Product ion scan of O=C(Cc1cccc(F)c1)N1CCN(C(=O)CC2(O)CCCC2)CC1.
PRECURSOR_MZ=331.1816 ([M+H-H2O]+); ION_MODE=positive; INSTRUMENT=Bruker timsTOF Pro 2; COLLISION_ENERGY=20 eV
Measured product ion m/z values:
223.1240(100) "C12H16FN2O+"
331.1822(48) "C19H24FN2O2+"
195.1503(16)
109.0660(12)
113.0707(9) "C5H9N2O+"
109.0440(6) "C7H6F+"
87.0913(5) "C4H11N2+"
81.0694(4) "C6H9+"
